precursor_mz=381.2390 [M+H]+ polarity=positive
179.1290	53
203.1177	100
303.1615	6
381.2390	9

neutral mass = 380.2325
formula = C21H28N6O
smiles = Cc1nccc(N2CCN(C(=O)NC3CCCN(c4ccccc4)C3)CC2)n1
instrument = Orbitrap ID-X
collision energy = NCE 20
